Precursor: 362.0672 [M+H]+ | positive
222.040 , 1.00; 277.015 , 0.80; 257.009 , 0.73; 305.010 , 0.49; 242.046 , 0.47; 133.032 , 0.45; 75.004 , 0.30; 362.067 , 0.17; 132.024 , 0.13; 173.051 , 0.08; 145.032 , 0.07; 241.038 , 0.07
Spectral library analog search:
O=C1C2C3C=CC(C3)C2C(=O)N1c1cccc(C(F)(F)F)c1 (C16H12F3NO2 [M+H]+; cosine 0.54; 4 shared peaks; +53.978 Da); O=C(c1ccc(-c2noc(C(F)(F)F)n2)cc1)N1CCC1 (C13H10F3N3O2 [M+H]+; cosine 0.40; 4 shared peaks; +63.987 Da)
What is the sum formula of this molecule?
C15H12ClF4N3O
From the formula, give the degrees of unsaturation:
9
SMILES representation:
c1c(C(F)(F)F)nc(-c2cc(C(=O)NC3CC3)c(Cl)cc2F)n1C
MS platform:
Orbitrap ID-X, MSn scans merged into one pseudo-MS2
Energy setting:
merged NCE 20/30/40/60
